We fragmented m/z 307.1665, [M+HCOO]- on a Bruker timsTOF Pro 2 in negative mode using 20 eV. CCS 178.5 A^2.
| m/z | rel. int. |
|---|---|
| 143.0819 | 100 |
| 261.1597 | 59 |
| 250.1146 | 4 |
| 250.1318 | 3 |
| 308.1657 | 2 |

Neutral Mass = 262.1681
Precursor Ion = C16H23N2O4-
Formula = C15H22N2O2
Rdbe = 6
Smiles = Cc1ccccc1CCNC(=O)NC1(CO)CCC1
